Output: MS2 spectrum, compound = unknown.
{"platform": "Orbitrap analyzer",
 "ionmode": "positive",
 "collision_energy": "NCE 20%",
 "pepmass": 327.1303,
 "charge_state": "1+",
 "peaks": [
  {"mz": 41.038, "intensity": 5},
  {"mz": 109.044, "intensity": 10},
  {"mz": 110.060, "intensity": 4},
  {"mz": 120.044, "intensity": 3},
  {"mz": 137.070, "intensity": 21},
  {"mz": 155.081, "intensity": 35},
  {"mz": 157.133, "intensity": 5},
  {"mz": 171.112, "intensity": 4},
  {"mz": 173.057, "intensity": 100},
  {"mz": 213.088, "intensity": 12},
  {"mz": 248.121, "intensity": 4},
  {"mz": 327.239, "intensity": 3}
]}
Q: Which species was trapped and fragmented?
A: [M+H]+
Q: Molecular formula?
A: C16H17F3N2O2
Q: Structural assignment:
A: O=C(NC(CC(F)(F)F)c1ccccc1)C1CC(C2CC2)=NO1
